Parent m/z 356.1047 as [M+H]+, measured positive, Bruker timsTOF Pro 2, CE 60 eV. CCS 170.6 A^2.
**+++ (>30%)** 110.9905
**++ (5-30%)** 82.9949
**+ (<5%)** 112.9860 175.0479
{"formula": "C16H16F3N3OS", "smiles": "O=C(c1cccs1)N1CCCN(c2ccc(C(F)(F)F)cn2)CC1"}
